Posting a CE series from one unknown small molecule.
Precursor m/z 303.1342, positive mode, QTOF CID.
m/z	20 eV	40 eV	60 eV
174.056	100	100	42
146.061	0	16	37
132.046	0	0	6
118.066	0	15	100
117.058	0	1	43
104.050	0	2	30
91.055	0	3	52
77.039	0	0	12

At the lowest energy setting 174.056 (C10H8NO2+) is the base peak; at the highest, 118.066 (C8H8N+) is.
1. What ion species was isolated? [M+H]+
2. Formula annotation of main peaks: 174.056 C10H8NO2+; 146.061 C9H8NO+; 118.066 C8H8N+; 117.058 C8H7N+; 104.050 C7H6N+; 91.055 C7H7+; 77.039 C6H5+
3. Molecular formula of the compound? C16H18N2O4
4. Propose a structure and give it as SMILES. O=C(O)CCN(C(=O)c1ccc2c(c1)CCC(=O)N2)C1CC1
